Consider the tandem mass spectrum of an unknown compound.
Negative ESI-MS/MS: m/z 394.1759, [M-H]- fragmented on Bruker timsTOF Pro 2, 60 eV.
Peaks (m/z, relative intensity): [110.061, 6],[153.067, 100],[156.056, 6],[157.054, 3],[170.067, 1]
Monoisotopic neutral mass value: 395.1845. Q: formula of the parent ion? C22H24N3O4-. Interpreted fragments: 153.067 C7H9N2O2-, 110.061 C6H8NO-. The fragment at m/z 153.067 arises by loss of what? C15H15NO2. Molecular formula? C22H25N3O4. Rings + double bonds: 12. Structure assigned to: 4-{2,4-dioxo-1,3-diazaspiro[4.4]nonan-3-yl}-N-[(furan-2-yl)(phenyl)methyl]butanamide. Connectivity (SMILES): O=C(CCCN1C(=O)NC2(CCCC2)C1=O)NC(c1ccccc1)c1ccco1.
